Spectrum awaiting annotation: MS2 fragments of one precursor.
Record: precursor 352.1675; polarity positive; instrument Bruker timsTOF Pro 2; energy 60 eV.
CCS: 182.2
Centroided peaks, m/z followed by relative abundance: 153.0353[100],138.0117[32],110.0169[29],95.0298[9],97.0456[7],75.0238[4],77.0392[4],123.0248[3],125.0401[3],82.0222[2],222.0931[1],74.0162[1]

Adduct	[M+H]+
Neutral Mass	351.1594
Precursor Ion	C17H23FN3O4+
Fragments	153.0353 C8H6FO2+; 125.0401 C7H6FO+; 123.0248 C7H4FO+; 97.0456 C6H6F+; 95.0298 C6H4F+
Formula	C17H22FN3O4
Rdbe	8
Groups	amide; methoxy; tertiary amine; benzene ring; piperazine; aryl fluoride
Smiles	COc1cccc(F)c1C(=O)N1CCN(C2(C(N)=O)CCOC2)CC1
